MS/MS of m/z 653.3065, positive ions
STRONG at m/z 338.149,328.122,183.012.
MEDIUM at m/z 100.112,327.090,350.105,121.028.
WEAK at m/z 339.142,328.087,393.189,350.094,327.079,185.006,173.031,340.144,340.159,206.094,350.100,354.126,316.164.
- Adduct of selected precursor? [2M+Na]+
- What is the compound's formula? C17H21N3O3
- Fragment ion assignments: 338.149 C17H21N3NaO3+
- double_bond_equivalents: 9
- Predicted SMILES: CC(C)Oc1cccc(CNC(=O)Nc2ccc(=O)n(C)c2)c1
- Which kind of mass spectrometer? Bruker timsTOF Pro 2
- Collision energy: 20/40/60 eV combined
- Collision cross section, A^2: 244.4
